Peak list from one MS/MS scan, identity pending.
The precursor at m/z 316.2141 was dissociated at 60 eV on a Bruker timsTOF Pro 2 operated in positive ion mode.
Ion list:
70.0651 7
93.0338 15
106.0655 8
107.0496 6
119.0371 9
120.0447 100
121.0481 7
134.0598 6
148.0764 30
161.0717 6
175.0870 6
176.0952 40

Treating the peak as [M+H]+ leaves a neutral of 316.2141 - 1.0073 = 315.2068 Da.
Formula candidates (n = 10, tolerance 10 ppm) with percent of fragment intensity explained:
C14H26FN5O2 -0.7 ppm, 35%
C15H30N3O2P -2.3 ppm, 35%
C17H25N5O +2.9 ppm, 97%
C16H30ClN3O -2.9 ppm, 23%
Top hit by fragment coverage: C17H25N5O [+2.9 ppm, RDBE 8]
Peak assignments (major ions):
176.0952 C8H10N5+, loss of C9H16O
148.0764 C9H10NO+, loss of C8H16N4
134.0598 C8H8NO+, loss of C9H18N4
120.0447 C7H6NO+, loss of C10H20N4
106.0655 C7H8N+, loss of C10H18N4O
93.0338 C6H5O+, loss of C11H21N5
70.0651 C4H8N+, loss of C13H18N4O
Substructures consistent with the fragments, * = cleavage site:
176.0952 *N1CCN(Cc2nnc(C)n2*)CC1
93.0338 *c1ccccc1O
All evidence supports C17H25N5O with the connectivity CCCn1c(C)nnc1CN1CCN(c2ccccc2O)CC1.
